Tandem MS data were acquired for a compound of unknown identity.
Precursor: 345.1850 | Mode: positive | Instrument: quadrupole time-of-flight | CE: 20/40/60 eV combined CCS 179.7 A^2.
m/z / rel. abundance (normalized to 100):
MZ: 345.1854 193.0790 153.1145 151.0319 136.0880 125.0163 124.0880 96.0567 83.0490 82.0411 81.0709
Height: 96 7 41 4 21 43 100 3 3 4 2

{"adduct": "[M+H]+", "neutral_mass": "344.1768", "precursor_ion": "C19H26ClN4+", "fragments": "193.0790 C12H14Cl+; 153.1145 C7H13N4+; 151.0319 C9H8Cl+; 125.0163 C7H6Cl+; 124.0880 C6H10N3+; 82.0411 C3H4N3+", "diagnostic_ions": "125.0163 = chlorobenzyl", "formula": "C19H25ClN4", "rdbe": "9", "groups": "secondary amine; benzene ring; aryl chloride", "name": "[(3-chlorophenyl)(cyclopentyl)methyl]({5H,6H,7H,8H-[1,2,4]triazolo[4,3-a]pyridin-3-yl}methyl)amine", "smiles": "C1(C(NCc2nnc3n2CCCC3)c2cccc(Cl)c2)CCCC1"}
